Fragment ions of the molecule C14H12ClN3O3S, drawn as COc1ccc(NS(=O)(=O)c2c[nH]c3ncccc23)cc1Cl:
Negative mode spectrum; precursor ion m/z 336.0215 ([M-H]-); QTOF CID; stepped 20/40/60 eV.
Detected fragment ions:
**HIGH, > 30 %** 336.022 [C14H11ClN3O3S-],117.046 [C7H5N2-],116.039 [C7H4N2-]
**MID, 5–30 %** 180.000,132.033,115.030 [C7H3N2-]
**LOW, ≤ 5 %** 320.999 [C13H8ClN3O3S-],272.060,257.037
